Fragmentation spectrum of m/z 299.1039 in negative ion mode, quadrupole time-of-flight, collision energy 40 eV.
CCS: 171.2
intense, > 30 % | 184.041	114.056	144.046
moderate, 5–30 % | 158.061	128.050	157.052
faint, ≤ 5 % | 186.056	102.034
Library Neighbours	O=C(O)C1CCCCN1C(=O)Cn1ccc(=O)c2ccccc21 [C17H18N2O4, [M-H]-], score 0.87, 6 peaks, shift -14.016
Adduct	[M-H]-
Candidate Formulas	C16H16N2O4 (+0.6 ppm), C13H20ClF3O2 (+2.6 ppm), C10H22Cl2N4O2 (-2.7 ppm), C10H17N6O3P (+4.0 ppm); 43 CHNOPSFCl formulas within 10 ppm
Formula	C16H16N2O4
Fragments	184.041 C11H6NO2-, 158.061 C10H8NO-, 144.046 C9H6NO-, 128.050 C9H6N-, 114.056 C5H8NO2-
Rdbe	10
Groups	carboxylic acid; amide; benzene ring; pyridine; pyrrolidine
Smiles	c1cccc2c(=O)ccn(CC(=O)N3CCCC3C(=O)O)c12
